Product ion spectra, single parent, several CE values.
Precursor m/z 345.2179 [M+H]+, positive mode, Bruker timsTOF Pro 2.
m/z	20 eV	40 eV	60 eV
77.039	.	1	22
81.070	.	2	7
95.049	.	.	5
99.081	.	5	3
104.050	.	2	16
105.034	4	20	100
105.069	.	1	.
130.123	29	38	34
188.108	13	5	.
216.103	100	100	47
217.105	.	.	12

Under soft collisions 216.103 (C13H14NO2+) leads; under hard collisions 105.034 (C7H5O+) leads.
What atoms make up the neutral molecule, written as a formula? C20H28N2O3. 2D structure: C1CCC(C(=O)N(C)CC2CCCCO2)N(C(=O)c2ccccc2)C1.
